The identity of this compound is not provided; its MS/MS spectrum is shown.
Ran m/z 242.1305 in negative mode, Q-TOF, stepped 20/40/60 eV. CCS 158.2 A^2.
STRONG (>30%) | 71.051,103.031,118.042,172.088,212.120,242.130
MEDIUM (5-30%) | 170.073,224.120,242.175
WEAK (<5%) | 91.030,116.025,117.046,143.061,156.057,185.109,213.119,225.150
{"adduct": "[M-H]-", "neutral_mass": "243.1372", "precursor_ion": "C14H16N3O-", "fragments": "212.120 C13H14N3-, 172.088 C10H10N3-, 118.042 C6H4N3-, 103.031 C6H3N2-, 71.051 C4H7O-", "neutral_losses": "CH2O (formaldehyde) to 212.120", "formula": "C14H17N3O", "rdbe": "8", "groups": "aniline nitrogen, nitrile, pyridine", "smiles": "N(c1ccc(C#N)nc1)C1C2CCOC2C1(C)C"}
